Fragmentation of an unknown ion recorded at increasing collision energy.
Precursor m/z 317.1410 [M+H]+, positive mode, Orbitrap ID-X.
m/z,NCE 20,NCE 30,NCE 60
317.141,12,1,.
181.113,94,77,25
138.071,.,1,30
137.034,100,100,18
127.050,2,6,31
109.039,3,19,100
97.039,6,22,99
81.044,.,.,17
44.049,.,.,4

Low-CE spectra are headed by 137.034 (C6H5N2O2+); high-CE spectra are headed by 109.039 (C5H5N2O+).
Q: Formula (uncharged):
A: C16H17FN4O2
Q: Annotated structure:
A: N1(c2ccc(F)cc2)CCN(C(=O)Cn2ncccc2=O)CC1
